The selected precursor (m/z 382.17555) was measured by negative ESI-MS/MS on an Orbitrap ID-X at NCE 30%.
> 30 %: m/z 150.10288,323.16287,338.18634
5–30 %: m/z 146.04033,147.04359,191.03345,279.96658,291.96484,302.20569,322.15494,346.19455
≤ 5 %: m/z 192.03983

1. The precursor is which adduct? [M-H]-
2. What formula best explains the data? C21H25N3O4
3. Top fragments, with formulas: 338.18634 C20H24N3O2-; 322.15494 C19H20N3O2-; 150.10288 C8H12N3-
